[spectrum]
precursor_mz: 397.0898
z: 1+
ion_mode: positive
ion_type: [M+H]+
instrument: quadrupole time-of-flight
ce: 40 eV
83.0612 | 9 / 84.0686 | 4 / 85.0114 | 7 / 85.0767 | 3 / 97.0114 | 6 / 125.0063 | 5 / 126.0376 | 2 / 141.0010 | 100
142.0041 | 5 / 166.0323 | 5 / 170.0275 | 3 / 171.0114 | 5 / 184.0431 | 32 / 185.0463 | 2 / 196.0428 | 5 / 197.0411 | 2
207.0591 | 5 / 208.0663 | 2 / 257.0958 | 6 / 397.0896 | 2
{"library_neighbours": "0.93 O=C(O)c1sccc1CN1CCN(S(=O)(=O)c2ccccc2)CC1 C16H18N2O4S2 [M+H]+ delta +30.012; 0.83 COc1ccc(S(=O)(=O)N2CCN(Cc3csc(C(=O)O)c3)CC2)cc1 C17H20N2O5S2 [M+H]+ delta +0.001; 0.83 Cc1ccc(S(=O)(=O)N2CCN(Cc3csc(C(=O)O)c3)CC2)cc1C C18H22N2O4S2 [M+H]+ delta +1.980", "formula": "C17H20N2O5S2", "smiles": "COc1ccc(S(=O)(=O)N2CCN(Cc3ccsc3C(=O)O)CC2)cc1"}
